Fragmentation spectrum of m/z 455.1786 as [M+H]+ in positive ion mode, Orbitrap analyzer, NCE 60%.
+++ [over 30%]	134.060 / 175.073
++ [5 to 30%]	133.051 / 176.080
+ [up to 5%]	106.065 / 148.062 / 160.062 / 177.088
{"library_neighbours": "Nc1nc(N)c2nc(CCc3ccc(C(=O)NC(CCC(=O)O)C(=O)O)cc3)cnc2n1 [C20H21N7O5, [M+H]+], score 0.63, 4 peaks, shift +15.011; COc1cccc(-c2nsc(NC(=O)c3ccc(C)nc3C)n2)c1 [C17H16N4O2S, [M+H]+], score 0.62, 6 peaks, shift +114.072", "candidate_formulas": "C20H22N8O5 (0.0 ppm), C22H25F3N2O5 (-0.5 ppm), C14H29F3N4O7S (+0.9 ppm), C14H32FN2O11P (-3.2 ppm); 127 CHNOPSFCl formulas within 5 ppm", "formula": "C20H22N8O5", "fragments": "177.088 C7H9N6+, 176.080 C7H8N6+, 175.073 C7H7N6+, 160.062 C7H6N5+, 134.060 C8H8NO+", "smiles": "CN(Cc1cnc2nc(N)nc(N)c2n1)c1ccc(C(=O)NC(CCC(=O)O)C(=O)O)cc1", "name": "methotrexate"}
